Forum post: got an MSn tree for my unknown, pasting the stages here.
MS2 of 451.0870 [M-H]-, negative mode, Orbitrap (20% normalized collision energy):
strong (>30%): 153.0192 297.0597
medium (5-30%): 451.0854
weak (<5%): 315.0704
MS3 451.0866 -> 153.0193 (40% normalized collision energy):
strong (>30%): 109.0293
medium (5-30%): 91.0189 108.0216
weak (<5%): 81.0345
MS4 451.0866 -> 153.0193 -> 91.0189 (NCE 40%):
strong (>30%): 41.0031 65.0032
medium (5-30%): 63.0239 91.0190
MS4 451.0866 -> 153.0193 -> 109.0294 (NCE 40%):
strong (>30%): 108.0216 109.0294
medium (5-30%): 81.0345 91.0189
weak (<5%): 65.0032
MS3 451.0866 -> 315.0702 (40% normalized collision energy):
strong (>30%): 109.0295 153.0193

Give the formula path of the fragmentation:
C20H19O12- -(C13H14O8)-> C7H5O4- -(CH2O3)-> C6H3O-
C20H19O12- -(C13H14O8)-> C7H5O4- -(CO2)-> C6H5O2-
C20H19O12- -(C7H4O3)-> C13H15O9-
Formula: C20H20O12
Smiles: O=C(OCC1OC(OC(=O)c2ccc(O)c(O)c2)C(O)C(O)C1O)c1ccc(O)c(O)c1
Name: [(2R,3S,4S,5R,6S)-6-(3,4-dihydroxybenzoyl)oxy-3,4,5-trihydroxyoxan-2-yl]methyl 3,4-dihydroxybenzoate
